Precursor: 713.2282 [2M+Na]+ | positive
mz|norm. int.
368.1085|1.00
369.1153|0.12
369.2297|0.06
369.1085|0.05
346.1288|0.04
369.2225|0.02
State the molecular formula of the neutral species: C16H18F3NO4
Instrument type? Bruker timsTOF Pro 2
CE: 40 eV
CCS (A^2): 252.9
